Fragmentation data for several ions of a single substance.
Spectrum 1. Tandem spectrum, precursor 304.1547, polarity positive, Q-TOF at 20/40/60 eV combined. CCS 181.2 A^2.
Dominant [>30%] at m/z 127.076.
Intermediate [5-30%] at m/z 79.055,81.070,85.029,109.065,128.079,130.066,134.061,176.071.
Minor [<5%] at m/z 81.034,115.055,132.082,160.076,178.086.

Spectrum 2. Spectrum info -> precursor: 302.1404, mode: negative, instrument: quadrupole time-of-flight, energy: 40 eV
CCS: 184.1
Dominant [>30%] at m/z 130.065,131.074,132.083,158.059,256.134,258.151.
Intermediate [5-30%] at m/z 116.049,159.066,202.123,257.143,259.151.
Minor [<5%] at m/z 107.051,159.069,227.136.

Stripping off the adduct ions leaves 303.1474 from 304.1547 as [M+H]+; 303.1477 from 302.1404 as [M-H]-.
State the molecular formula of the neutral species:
C17H21NO4
Major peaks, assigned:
from the [M+H]+ precursor, 176.071 C10H10NO2+; 127.076 C7H11O2+; 85.029 C4H5O2+; 81.070 C6H9+; 79.055 C6H7+
Translate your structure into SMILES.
O=C(CCC1CCCO1)Nc1ccc(C2CC2C(=O)O)cc1
